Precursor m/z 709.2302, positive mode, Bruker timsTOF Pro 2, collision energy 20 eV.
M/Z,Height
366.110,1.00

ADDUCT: [2M+Na]+
FORMULA: C14H21N3O5S
